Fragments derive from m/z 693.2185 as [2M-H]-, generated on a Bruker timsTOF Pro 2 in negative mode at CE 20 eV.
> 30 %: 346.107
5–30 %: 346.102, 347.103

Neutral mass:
347.1117
MolecularFormula:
C16H17N3O6
